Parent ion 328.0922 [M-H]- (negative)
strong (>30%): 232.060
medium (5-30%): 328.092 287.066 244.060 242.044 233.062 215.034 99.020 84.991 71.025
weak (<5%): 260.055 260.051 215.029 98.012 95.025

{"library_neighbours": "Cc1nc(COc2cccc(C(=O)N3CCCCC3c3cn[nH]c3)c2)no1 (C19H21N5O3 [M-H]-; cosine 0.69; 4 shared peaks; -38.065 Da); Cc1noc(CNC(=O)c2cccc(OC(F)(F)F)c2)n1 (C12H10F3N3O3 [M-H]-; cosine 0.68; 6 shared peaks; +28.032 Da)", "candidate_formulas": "C15H18F2NO3P (+0.7 ppm), C14H14F3N3O3 (+2.3 ppm), C12H16F5N3S (+2.9 ppm), C11H18ClF6NO (+4.1 ppm), C8H16F5N3O5 (-4.7 ppm); 61 CHNOPSFCl formulas within 10 ppm", "formula": "C14H14F3N3O3", "smiles": "Cc1noc(CNC(=O)CCc2ccc(OC(F)(F)F)cc2)n1", "name": "N-[(3-methyl-1,2,4-oxadiazol-5-yl)methyl]-3-[4-(trifluoromethoxy)phenyl]propanamide", "instrument": "Bruker timsTOF Pro 2", "collision_energy": "stepped 20/40/60 eV", "ccs": "176.0"}
